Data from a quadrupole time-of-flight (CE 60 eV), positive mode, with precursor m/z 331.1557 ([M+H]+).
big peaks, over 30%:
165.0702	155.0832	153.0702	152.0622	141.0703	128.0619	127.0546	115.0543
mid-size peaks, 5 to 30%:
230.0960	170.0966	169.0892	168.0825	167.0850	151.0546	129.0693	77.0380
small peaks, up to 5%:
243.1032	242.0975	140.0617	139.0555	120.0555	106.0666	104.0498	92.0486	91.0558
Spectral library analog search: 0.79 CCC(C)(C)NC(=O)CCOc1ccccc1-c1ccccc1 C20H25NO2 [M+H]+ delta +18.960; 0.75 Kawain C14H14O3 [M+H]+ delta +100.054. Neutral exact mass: 330.1481. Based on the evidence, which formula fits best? C20H18N4O. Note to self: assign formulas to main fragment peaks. 153.0702 C12H9+; 152.0622 C12H8+; 141.0703 C11H9+; 128.0619 C10H8+; 127.0546 C10H7+. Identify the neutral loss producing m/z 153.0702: C8H10N4O. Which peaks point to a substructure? 77.0380 = phenyl. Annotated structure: O=C(Cn1nnc2ccccc21)NCCc1cccc2ccccc12.
